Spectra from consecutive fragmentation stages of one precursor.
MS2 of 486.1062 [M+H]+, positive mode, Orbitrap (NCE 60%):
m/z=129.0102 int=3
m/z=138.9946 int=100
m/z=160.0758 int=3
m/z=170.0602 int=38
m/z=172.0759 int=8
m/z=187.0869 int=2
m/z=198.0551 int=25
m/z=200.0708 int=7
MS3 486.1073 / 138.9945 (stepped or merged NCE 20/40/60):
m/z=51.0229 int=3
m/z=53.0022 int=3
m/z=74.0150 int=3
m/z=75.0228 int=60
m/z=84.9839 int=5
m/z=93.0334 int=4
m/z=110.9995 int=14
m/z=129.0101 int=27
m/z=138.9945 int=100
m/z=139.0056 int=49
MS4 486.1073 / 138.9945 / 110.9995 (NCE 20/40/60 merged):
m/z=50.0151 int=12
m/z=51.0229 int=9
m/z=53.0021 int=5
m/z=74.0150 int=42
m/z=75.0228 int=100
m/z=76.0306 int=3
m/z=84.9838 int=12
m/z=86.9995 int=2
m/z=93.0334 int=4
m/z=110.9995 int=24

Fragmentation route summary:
C23H21ClN3O7+, minus C16H17N3O6 gives C7H4ClO+, minus CO gives C6H4Cl+
1. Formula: C23H20ClN3O7
2. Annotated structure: O=C(O)CC(NC(=O)C(Cc1cc(=O)[nH]c2ccccc12)NC(=O)c1ccc(Cl)cc1)C(=O)O
